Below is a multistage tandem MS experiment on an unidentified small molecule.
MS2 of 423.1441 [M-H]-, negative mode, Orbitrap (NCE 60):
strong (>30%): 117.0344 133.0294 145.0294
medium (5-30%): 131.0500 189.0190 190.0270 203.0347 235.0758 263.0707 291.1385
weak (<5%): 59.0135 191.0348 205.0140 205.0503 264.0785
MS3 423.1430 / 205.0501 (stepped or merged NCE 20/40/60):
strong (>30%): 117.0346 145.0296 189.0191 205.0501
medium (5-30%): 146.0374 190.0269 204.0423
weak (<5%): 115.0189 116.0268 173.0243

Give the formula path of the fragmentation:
C24H23O7-, minus C13H14O3 gives C11H9O4-
Formula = C24H24O7
Smiles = COC(=O)C1(Cc2ccc(O)c(CC=C(C)C)c2)OC(=O)C(O)=C1c1ccc(O)cc1
Name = butyrolactone i
